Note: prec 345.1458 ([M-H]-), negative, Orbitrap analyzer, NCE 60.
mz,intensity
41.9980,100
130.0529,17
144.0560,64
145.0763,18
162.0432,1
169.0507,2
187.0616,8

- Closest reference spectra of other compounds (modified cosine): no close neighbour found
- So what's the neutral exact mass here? 346.1542
- Formula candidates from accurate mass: C14H18F4N6 (+0.5 ppm), C9H24F2N8S2 (-0.8 ppm), C15H26ClF3O3 (+2.4 ppm), C19H18N6O (-3.3 ppm), C11H25ClF2N6S (+3.7 ppm); 33 CHNOPSFCl formulas within 5 ppm
- Deduce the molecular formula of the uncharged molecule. C19H18N6O
- Please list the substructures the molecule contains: amide, benzene ring, pyridine, imidazole, pyrazole
- Molecular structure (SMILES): Cn1c(CCNC(=O)c2cc(-c3ccccn3)n[nH]2)nc2ccccc21
